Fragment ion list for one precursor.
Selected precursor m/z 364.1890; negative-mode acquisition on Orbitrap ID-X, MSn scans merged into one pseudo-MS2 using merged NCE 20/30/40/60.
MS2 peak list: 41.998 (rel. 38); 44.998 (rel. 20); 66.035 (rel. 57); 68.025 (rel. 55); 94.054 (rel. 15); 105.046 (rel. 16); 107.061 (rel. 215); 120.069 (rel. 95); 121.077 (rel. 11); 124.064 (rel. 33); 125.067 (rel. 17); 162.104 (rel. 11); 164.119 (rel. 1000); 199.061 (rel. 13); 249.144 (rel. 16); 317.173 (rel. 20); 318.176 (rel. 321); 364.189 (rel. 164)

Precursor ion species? [M-H]-
What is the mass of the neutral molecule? 365.1964
What's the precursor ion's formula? C19H22N7O-
Major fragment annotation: 164.119 C9H14N3-; 120.069 C7H8N2-; 107.061 C6H7N2-; 68.025 C2H2N3-; 66.035 C4H4N-; 41.998 CNO-
Annotate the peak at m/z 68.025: C2H2N3-
Precursor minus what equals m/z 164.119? C10H8N4O
Anything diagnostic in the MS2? 41.998 = cyanate
Best-fit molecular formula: C19H23N7O
Number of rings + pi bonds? 12
Functional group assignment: urea, benzene ring, piperidine, pyrazole
Enter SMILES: Cc1[nH]ncc1C1CCN(C(=O)Nc2cccc(-c3ncn(C)n3)c2)CC1
